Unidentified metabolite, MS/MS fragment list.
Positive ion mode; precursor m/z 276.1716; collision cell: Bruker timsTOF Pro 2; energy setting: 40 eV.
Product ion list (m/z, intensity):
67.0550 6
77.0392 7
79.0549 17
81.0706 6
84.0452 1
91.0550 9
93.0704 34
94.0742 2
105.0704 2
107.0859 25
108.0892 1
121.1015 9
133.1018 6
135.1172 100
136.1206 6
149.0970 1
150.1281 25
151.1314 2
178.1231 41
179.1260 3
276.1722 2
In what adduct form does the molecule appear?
[M+H]+
Formula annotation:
C15H21N3O2
What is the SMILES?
Cc1nocc1NC(=O)N1CC2CC3CC(C2)CC1C3
